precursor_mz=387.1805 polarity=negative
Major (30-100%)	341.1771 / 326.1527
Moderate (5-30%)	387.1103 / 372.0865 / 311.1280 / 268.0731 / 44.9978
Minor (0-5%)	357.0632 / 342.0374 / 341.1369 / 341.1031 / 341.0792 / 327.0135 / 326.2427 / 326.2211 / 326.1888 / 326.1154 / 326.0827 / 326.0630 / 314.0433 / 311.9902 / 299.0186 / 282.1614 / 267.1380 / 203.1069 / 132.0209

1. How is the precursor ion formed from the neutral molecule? [M+HCOO]-
2. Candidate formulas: C11H24F2N6O4 (-1.2 ppm), C21H26O4 (-2.4 ppm), C9H24ClFN10O (+4.6 ppm); 21 CHNOPSFCl formulas within 5 ppm
3. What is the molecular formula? C21H26O4
4. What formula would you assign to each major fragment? 326.1527 C20H22O4-, 311.1280 C19H19O4-, 268.0731 C16H12O4-, 44.9978 CHO2-
5. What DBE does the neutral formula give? 9
6. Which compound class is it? Lipids and lipid-like molecules / Steroids and steroid derivatives
7. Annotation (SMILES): COc1c(C(C)C)cc(O)c2c1CCC1C3=C(CCC21C)C(=O)OC3
8. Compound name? Neotriptophenolide
9. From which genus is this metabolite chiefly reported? Tripterygium
10. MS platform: Orbitrap ID-X
11. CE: stepped or merged NCE 20/30/60
